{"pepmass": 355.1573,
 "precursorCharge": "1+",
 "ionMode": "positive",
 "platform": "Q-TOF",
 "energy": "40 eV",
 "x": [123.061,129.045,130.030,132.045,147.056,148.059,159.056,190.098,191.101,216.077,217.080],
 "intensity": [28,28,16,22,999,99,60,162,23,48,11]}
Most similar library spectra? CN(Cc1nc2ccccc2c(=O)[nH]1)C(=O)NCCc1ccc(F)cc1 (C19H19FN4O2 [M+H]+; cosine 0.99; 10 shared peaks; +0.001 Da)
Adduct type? [M+H]+
Formulas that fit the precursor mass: C19H19FN4O2 (+2.3 ppm), C17H24FN2O3P (-2.4 ppm), C15H25ClF2N2O3 (-6.1 ppm); 69 CHNOPSFCl formulas within 10 ppm
Candidate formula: C19H19FN4O2
Enter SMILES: C(=O)(NCCc1ccccc1F)N(C)Cc1nc2ccccc2c(=O)[nH]1
